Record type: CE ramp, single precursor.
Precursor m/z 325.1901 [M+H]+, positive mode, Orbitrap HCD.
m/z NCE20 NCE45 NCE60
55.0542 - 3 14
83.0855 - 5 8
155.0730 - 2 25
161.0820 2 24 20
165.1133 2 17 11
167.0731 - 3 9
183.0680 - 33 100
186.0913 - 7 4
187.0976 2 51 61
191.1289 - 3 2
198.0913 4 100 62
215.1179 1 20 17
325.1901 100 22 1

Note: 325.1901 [C20H25N2O2+] is the top peak at low CE, replaced by 183.0680 [C12H9NO+] once the energy is high.
1. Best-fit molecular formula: C20H24N2O2
2. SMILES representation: C(NC(=O)CC1CCCC1)c1cccnc1-c1ccc(OC)cc1
3. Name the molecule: 2-CYCLOPENTYL-N-{[2-(4-METHOXYPHENYL)PYRIDIN-3-YL]METHYL}ACETAMIDE
